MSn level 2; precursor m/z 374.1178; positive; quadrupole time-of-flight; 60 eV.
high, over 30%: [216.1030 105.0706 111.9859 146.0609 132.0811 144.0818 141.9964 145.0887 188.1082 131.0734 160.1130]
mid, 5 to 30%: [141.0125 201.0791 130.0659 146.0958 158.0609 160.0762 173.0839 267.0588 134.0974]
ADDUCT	[M+H]+
PRECURSOR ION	C18H20N3O4S+
FRAGMENTS	216.1030 C13H14NO2+; 146.0609 C9H8NO+; 145.0887 C10H11N+; 144.0818 C10H10N+; 141.9964 C5H4NO2S+; 132.0811 C9H10N+; 111.9859 C4H2NOS+; 105.0706 C8H9+
FORMULA	C18H19N3O4S
RDBE	11
SMILES	c1(C)ccc(N2CCC(C(=O)NCc3nc(C(=O)O)cs3)C2=O)cc1C
